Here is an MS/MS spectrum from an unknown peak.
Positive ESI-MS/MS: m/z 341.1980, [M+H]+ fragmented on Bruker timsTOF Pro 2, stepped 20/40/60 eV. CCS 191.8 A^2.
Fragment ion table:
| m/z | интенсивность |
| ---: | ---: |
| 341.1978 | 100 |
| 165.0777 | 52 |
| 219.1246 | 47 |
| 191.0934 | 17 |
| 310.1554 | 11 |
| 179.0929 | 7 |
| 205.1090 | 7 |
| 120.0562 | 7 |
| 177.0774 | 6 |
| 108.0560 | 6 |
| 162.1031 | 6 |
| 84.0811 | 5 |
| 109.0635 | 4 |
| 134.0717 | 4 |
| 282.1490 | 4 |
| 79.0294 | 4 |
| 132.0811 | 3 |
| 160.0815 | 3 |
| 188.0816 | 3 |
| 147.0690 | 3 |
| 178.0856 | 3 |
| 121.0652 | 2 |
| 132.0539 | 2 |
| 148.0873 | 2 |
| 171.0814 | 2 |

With [M+H]+ as the ion type, we get M = 341.1980 - 1.0073 = 340.1907.
formula_candidates=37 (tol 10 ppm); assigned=C19H24N4O2; error=+2.3 ppm; rdbe=10
Identify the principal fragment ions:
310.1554 C18H20N3O2+, loss of methylamine (CH5N)
219.1246 C11H15N4O+, loss of C8H10O
191.0934 C9H11N4O+, loss of C10H14O
179.0929 C8H11N4O+, loss of C11H14O
165.0777 C7H9N4O+, loss of C12H16O
Fragment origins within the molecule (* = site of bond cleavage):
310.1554 *C(=O)c1ccc(N2CCC(Oc3cc(C)ccc3C)CC2)nn1
219.1246 *C1CCN(c2ccc(C(=O)NC)nn2)CC1
Assigned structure CNC(=O)c1ccc(N2CCC(Oc3cc(C)ccc3C)CC2)nn1; molecular formula C19H24N4O2.
